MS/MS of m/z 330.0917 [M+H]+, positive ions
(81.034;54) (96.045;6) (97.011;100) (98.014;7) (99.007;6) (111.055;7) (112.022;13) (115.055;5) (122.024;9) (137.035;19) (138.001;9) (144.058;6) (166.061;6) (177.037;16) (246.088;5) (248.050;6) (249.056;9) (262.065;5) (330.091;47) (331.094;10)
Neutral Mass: 329.0834
Candidate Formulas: C9H15N9OS2 (+1.0 ppm), C12H14F2N5O2P (-2.7 ppm), C16H15N3O3S (+3.1 ppm), C17H8FN7 (+5.8 ppm); 70 CHNOPSFCl formulas within 10 ppm
Formula: C16H15N3O3S
Groups: amide; furan; thiophene
Smiles: c1coc(CN(Cc2cccs2)C(=O)c2ccc(=O)n(C)n2)c1
Instrument: Bruker timsTOF Pro 2
Collision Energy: stepped 20/40/60 eV
Ccs: 175.2
